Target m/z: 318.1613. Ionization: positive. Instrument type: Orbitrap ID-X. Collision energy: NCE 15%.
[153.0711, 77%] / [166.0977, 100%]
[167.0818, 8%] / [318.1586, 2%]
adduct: [M+H]+
formula: C17H20FN3O2
smiles: COc1ccc(C(C)NC(=O)c2cn3c(n2)CCCC3)cc1F
